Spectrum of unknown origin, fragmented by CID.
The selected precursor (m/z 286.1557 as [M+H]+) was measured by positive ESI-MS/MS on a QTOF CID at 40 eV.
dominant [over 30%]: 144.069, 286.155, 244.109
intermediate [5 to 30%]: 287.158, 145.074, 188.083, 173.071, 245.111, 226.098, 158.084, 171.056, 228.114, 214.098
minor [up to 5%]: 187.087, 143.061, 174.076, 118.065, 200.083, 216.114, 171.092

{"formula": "C16H19N3O2", "smiles": "CC1COCC(C)N1C(=O)c1ccc(-n2ccnc2)cc1"}
